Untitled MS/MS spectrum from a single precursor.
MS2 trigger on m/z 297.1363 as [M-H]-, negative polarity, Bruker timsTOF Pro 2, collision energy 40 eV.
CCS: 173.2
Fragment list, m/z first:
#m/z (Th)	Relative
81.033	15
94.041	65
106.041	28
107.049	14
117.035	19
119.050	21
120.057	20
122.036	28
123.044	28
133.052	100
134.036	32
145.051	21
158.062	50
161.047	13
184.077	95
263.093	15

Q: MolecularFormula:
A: C16H18N4O2
Q: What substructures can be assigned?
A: methoxy; tertiary amine; benzene ring; pyrrolidine; furan
Q: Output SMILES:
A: COC1CC(c2ncn[nH]2)N(Cc2coc3ccccc23)C1
Q: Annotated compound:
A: 5-[(2S,4R)-1-[(1-benzofuran-3-yl)methyl]-4-methoxypyrrolidin-2-yl]-1H-1,2,4-triazole
